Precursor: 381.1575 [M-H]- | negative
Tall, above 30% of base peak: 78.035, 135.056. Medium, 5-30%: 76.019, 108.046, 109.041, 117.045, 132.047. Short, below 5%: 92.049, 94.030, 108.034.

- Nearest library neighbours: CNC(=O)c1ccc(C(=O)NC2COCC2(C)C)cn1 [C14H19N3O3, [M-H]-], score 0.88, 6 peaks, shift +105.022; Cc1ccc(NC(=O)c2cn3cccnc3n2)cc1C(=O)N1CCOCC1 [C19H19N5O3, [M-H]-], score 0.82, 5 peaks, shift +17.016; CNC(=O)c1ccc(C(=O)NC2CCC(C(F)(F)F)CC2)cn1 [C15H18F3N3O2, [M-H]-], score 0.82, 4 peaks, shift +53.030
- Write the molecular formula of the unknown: C20H22N4O4
- Fragment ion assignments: 135.056 C7H7N2O-; 132.047 C8H6NO-; 78.035 C5H4N-
- Moieties: amide, benzene ring, pyridine, morpholine
- Structure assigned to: N2-methyl-N5-[4-methyl-3-(morpholine-4-carbonyl)phenyl]pyridine-2,5-dicarboxamide
- Inferred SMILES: CNC(=O)c1ccc(C(=O)Nc2ccc(C)c(C(=O)N3CCOCC3)c2)cn1
- Instrument: Bruker timsTOF Pro 2
- CE: 60 eV
- Collision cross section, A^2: 200.0
